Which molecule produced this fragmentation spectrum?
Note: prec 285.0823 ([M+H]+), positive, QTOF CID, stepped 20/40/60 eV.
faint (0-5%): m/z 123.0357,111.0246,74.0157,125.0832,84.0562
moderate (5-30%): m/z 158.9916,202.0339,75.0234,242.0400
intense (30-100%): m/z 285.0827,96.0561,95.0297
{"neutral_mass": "284.0743", "precursor_ion": "C11H14FN4O2S+", "fragments": "202.0339 C8H9FNO2S+, 158.9916 C6H4FO2S+, 96.0561 C4H6N3+, 95.0297 C6H4F+, 75.0234 C6H3+", "formula": "C11H13FN4O2S", "rdbe": "7", "groups": "sulfonamide, benzene ring, aryl fluoride", "smiles": "CN(Cc1ncnn1C)S(=O)(=O)c1ccccc1F", "name": "2-fluoro-N-methyl-N-[(1-methyl-1H-1,2,4-triazol-5-yl)methyl]benzene-1-sulfonamide"}
